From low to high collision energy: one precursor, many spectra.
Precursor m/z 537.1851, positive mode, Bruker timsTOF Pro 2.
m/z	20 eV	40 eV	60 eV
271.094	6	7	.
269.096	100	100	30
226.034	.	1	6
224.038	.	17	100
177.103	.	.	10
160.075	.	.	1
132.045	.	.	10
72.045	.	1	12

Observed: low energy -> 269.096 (C12H17N2O3S+) base peak; high energy -> 224.038 (C10H10NO3S+) base peak.
1. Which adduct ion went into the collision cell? [2M+H]+
2. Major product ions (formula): 269.096 C12H17N2O3S+, 224.038 C10H10NO3S+, 72.045 C3H6NO+
3. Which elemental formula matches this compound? C12H16N2O3S
4. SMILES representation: CN(C)C(=O)c1ccc(N2CCCS2(=O)=O)cc1
